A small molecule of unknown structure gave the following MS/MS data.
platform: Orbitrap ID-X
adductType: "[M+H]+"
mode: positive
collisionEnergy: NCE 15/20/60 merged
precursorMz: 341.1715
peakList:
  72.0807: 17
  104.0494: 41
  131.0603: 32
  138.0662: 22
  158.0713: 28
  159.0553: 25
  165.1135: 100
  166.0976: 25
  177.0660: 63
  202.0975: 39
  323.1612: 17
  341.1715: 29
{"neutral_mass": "340.1648", "precursor_ion": "C17H21N6O2+", "fragments": "202.0975 C11H12N3O+, 165.1135 C8H13N4+, 159.0553 C9H7N2O+, 158.0713 C9H8N3+, 131.0603 C8H7N2+", "formula": "C17H20N6O2", "rdbe": "11", "groups": "amide; benzene ring; pyrazole", "smiles": "CCN(CCNC(=O)c1ccn[nH]1)C(=O)c1cc(C)cc2cn[nH]c12"}
